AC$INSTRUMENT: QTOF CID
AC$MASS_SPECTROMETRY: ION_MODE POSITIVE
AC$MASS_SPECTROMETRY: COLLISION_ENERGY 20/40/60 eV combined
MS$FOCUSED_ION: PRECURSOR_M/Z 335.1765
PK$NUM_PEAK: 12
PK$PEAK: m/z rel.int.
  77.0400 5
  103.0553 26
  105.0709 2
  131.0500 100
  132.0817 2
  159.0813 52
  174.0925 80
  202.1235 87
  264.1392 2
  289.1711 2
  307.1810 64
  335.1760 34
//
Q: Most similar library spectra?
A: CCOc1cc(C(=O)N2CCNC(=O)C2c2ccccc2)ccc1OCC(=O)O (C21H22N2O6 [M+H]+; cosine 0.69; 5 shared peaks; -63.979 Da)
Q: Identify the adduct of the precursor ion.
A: [M+H]+
Q: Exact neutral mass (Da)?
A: 334.1681
Q: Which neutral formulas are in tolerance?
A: C21H22N2O2 (+3.3 ppm), C16H28FO4P (-5.1 ppm), C26H22 (-8.8 ppm), C14H27FN4S2 (+9.3 ppm); 38 CHNOPSFCl formulas within 10 ppm
Q: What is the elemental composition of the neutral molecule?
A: C21H22N2O2
Q: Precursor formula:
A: C21H23N2O2+
Q: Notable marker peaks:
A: 77.0400 = phenyl
Q: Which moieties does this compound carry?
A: amide; lactam; benzene ring; piperazine
Q: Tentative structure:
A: O=C1NCCN(C(=O)c2ccc(C3CCC3)cc2)C1c1ccccc1
